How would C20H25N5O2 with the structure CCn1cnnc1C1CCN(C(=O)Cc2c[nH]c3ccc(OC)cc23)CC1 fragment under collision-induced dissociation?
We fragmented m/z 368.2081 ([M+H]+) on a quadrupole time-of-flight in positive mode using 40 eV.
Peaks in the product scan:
**> 30 %** 160.076 [C10H10NO+], 181.145 [C9H17N4+]
**5–30 %** 188.071 [C11H10NO2+]
**≤ 5 %** 82.066 [C5H8N+], 98.072 [C4H8N3+], 145.053, 153.114 [C7H13N4+], 164.119 [C9H14N3+], 179.130 [C9H15N4+], 253.134 [C16H17N2O+]
